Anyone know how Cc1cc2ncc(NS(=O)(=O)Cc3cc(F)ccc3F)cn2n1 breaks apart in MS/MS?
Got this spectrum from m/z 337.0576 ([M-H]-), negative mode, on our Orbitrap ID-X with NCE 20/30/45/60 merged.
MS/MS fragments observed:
61.970 6 NOS-
106.040 3
146.059 51 C7H6N4-
147.043 2
210.021 46
253.088 15
269.083 11
273.094 3
337.057 100 C14H11F2N4O2S-
